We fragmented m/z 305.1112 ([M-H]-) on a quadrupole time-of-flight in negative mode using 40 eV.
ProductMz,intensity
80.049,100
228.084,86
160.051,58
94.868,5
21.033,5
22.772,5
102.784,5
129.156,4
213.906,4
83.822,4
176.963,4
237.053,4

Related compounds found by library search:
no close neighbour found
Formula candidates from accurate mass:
C16H16F2N2O2 (+1.6 ppm), C10H18F4N2O4 (-5.9 ppm), C9H21F3N4S2 (+8.2 ppm), C13H20F2N2O2S (-9.4 ppm), C14H15F5N2 (+9.6 ppm); 39 CHNOPSFCl formulas within 10 ppm
Write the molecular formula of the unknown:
C16H16F2N2O2
Compound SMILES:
Cc1cc[nH]c1C(=O)N1CC(O)CC1c1cc(F)ccc1F
